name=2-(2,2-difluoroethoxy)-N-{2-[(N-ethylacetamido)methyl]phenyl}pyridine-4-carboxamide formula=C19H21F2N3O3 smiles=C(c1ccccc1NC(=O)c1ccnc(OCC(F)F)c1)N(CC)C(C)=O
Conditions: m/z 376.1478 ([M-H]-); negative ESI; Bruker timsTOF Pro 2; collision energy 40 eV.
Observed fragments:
S (above 30% of base peak) | 334.137 [C17H18F2N3O2-], 158.043 [C7H6F2NO-]
M (5-30%) | 314.131 [C17H17FN3O2-], 294.125 [C17H16N3O2-], 268.109 [C15H14N3O2-], 175.089, 147.093 [C9H11N2-], 138.036 [C7H5FNO-], 118.030 [C7H4NO-], 93.022 [C5H3NO-], 90.035 [C6H4N-], 86.061 [C4H8NO-]
W (below 5%) | 336.137 [C19H18N3O3-], 310.122 [C17H16N3O3-], 229.079, 94.031
